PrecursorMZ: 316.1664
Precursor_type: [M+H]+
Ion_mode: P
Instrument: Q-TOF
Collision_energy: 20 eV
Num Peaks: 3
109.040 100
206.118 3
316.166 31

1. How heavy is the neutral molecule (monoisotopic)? 315.1583
2. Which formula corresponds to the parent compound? C17H21N3O3
3. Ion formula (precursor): C17H22N3O3+
4. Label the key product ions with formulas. 206.118 C12H16NO2+; 109.040 C5H5N2O+
5. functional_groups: amide; methoxy; benzene ring; pyrazole
6. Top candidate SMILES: COc1cc2c(cc1OC)CCN(C(=O)c1cnn(C)c1)CC2
7. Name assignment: 7,8-dimethoxy-3-(1-methyl-1H-pyrazole-4-carbonyl)-2,3,4,5-tetrahydro-1H-3-benzazepine
